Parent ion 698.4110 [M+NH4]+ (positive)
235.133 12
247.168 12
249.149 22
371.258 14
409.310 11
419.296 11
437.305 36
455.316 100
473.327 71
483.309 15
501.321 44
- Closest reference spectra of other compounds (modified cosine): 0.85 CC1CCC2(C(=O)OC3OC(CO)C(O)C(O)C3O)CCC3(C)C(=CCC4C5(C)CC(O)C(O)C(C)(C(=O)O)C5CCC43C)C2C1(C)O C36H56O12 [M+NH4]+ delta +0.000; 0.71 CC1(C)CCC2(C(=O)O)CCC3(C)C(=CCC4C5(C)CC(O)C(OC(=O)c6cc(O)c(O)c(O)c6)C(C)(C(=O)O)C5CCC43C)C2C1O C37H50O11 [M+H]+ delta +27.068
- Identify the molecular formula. C36H56O12
- Parent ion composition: C36H60NO12+
- Assigned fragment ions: 501.321 C30H45O6+, 473.327 C29H45O5+, 455.316 C29H43O4+
- Best-matching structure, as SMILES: CC1(C)CCC2(C(=O)OC3OC(CO)C(O)C(O)C3O)CCC3(C)C(=CCC4C5(C)CC(O)C(O)C(C)(C(=O)O)C5CCC43C)C2C1O
- Name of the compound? Bartogenic acid 28-O-b-D-glucopyranosyl
- Which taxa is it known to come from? Quercus robur, Barringtonia acutangula
- Which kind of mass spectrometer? Orbitrap ID-X
- Which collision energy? NCE 20%
